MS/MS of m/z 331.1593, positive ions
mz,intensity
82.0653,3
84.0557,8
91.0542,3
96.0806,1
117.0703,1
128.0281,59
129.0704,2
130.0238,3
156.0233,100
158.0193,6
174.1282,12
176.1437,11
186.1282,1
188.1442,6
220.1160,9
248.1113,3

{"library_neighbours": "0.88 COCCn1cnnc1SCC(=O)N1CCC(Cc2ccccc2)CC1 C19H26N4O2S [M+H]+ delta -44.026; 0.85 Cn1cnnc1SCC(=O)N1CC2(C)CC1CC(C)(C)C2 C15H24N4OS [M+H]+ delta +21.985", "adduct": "[M+H]+", "neutral_mass": "330.1514", "candidate_formulas": "C17H22N4OS (+1.8 ppm), C15H29Cl2FO2 (-2.5 ppm), C11H24F2N4O3S (-5.1 ppm), C12H22F4N4S (+5.7 ppm); 46 CHNOPSFCl formulas within 10 ppm", "formula": "C17H22N4OS", "diagnostic_ions": "91.0542 = benzyl/tropylium", "smiles": "Cn1cnnc1SCC(=O)N1CCC(Cc2ccccc2)CC1", "instrument": "Bruker timsTOF Pro 2", "collision_energy": "40 eV", "ccs": "183.7"}
